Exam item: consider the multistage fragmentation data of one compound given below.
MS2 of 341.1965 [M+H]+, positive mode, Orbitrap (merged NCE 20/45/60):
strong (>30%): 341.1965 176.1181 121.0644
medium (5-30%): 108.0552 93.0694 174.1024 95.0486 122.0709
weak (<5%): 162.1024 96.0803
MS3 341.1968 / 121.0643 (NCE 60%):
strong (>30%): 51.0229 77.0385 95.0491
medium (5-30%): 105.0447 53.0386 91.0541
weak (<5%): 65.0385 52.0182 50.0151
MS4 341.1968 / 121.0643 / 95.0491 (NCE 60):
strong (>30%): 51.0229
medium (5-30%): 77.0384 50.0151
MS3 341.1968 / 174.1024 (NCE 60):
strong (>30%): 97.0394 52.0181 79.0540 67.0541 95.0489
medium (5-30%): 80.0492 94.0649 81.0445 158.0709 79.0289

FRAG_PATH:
C19H25N4O2+, minus C11H16N4O gives C8H9O+, minus C2H2 gives C6H7O+
C19H25N4O2+, minus C9H13NO2 gives C10H12N3+
{"formula": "C19H24N4O2", "smiles": "CC(Oc1ccccc1)C(=O)NCC1CCN(c2cnccn2)CC1"}
